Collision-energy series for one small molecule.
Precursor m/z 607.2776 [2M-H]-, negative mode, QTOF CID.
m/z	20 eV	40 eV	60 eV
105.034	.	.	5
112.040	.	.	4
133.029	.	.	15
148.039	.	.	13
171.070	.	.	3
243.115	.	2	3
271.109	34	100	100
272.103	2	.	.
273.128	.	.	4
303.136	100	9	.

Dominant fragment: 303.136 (C16H19N2O4-) at low energy, 271.109 (C15H15N2O3-) at high energy.
1. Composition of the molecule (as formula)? C16H20N2O4
2. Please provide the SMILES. COC(C(=O)N1C2CCC1CC(=O)NC2)c1ccc(O)cc1
